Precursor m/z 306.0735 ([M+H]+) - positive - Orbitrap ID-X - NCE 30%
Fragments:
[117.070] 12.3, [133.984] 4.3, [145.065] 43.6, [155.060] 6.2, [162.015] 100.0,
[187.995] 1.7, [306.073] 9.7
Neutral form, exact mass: 305.0657. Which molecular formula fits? C14H15N3OS2. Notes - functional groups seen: amide; thioether; benzene ring. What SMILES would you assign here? c1(C2CC2C(=O)Nc2nnc(SCC)s2)ccccc1.
